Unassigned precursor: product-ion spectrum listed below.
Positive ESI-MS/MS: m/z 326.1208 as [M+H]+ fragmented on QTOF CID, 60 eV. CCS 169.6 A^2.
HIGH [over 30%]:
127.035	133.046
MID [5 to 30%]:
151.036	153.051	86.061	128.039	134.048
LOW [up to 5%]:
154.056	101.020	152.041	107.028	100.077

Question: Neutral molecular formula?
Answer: C16H17F2NO4
Question: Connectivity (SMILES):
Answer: O=C(O)CC1CN(C(=O)C2CC2c2cc(F)ccc2F)CCO1
